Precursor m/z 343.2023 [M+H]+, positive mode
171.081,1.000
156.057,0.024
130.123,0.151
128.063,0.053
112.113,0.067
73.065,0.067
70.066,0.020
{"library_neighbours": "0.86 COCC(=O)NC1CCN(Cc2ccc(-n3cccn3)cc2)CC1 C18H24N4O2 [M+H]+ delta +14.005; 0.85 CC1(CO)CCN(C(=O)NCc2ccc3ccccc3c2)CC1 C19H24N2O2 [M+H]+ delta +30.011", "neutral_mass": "342.1943", "formula": "C20H26N2O3", "precursor_ion": "C20H27N2O3+", "smiles": "COc1ccc2cc(CNC(=O)N(CCCCO)C3CC3)ccc2c1", "instrument": "Bruker timsTOF Pro 2", "collision_energy": "40 eV", "ccs": "188.9"}
